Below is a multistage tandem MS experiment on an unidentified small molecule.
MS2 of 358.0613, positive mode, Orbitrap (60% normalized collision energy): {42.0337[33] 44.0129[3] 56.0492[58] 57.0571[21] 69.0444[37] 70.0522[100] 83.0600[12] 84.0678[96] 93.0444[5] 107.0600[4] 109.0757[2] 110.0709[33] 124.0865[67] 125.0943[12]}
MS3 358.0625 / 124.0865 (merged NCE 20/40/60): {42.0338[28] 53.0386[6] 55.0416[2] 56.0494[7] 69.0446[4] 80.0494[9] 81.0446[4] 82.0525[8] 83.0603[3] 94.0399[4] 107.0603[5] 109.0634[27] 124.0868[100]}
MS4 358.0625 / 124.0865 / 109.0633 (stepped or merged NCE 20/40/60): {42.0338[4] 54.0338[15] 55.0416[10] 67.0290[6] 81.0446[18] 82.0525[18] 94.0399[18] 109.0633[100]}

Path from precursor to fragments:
C14H17ClN3O4S+, minus C8H7ClO4S gives C6H10N3+, minus CH3 gives C5H7N3+
Adduct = [M+H]+
Formula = C14H16ClN3O4S
Smiles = n1c(CC)c(NS(=O)(=O)c2cc3c(cc2Cl)OCCO3)cn1C
Name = 7-chloro-N-(3-ethyl-1-methyl-1H-pyrazol-4-yl)-2,3-dihydro-1,4-benzodioxine-6-sulfonamide
